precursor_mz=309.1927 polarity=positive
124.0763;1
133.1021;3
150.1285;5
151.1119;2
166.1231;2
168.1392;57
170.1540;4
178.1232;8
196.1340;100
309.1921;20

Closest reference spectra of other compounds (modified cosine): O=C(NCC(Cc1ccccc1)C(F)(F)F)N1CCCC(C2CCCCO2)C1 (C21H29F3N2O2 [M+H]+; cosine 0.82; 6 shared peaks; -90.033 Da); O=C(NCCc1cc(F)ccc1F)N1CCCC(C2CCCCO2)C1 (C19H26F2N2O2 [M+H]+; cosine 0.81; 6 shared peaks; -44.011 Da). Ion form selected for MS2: [M+H]+. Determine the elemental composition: C15H24N4O3. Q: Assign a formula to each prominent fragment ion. 196.1340 C11H18NO2+; 178.1232 C11H16NO+; 170.1540 C10H20NO+; 168.1392 C10H18NO+; 150.1285 C10H16N+. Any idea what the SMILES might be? Cc1nonc1CNC(=O)N1CCCC(CC2CCOC2)C1. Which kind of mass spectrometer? Bruker timsTOF Pro 2. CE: 20 eV. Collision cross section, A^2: 168.6.
